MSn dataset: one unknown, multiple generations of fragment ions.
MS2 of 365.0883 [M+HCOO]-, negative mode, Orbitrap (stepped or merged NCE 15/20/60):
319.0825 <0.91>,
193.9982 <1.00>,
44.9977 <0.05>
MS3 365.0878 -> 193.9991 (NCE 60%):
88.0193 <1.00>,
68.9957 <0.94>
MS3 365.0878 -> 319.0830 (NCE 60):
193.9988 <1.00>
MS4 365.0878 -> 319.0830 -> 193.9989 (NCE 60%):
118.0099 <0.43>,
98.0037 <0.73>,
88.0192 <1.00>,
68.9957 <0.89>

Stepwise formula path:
C15H17ClF3N2O3- -(C8H13NO3)-> C7H4ClF3N-
C15H17ClF3N2O3- -(CH2O2)-> C14H15ClF3N2O- -(C7H11NO)-> C7H4ClF3N-
Assigned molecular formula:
C14H16ClF3N2O
Annotated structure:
O=C(Nc1ccc(Cl)c(C(F)(F)F)c1)NC1CCCCC1
